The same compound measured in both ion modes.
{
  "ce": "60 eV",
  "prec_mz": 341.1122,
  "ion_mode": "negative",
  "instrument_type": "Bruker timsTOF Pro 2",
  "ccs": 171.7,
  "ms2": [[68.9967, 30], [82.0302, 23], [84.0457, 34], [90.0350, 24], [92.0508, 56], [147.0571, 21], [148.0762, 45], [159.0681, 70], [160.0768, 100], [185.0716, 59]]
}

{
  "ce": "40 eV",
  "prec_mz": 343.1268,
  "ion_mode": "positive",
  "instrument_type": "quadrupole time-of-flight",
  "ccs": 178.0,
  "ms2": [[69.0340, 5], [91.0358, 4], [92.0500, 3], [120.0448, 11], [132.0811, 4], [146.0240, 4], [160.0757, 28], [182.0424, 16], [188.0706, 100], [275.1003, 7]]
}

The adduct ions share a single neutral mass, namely 342.1195 from 341.1122 as [M-H]-; 342.1195 from 343.1268 as [M+H]+.
{"formula": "C16H17F3N2O3", "fragments": "from the [M+H]+ precursor, 275.1003 C12H14F3N2O2+, 188.0706 C11H10NO2+, 182.0424 C6H7F3NO2+, 160.0757 C10H10NO+, 120.0448 C7H6NO+", "smiles": "O=C(Nc1cccc(C(=O)N2CCC(O)(C(F)(F)F)C2)c1)C1CC1"}
